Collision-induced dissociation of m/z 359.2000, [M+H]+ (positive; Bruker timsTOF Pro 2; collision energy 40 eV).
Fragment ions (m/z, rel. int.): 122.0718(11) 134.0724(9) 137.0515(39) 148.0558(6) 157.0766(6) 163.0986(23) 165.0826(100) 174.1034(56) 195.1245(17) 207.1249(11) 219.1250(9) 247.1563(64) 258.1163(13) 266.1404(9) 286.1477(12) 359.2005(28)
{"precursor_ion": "C18H24FN6O+", "formula": "C18H23FN6O", "rdbe": "10", "smiles": "Cc1nc(C(=O)N(C)C)nc(N2CCC(Nc3ncccc3F)C2)c1C", "name": "4-[(3R)-3-[(3-fluoropyridin-2-yl)amino]pyrrolidin-1-yl]-N,N,5,6-tetramethylpyrimidine-2-carboxamide"}
